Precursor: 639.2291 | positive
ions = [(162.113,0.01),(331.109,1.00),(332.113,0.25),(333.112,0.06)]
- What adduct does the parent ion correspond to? [2M+Na]+
- Determine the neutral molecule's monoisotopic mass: 308.1195
- Anyone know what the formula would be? C15H20N2O3S
- Proposed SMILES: Cc1ccc(S(=O)(=O)Cc2noc(CC(C)C)n2)cc1C
- Instrument: Bruker timsTOF Pro 2
- CE: 60 eV
- Collision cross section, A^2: 256.4
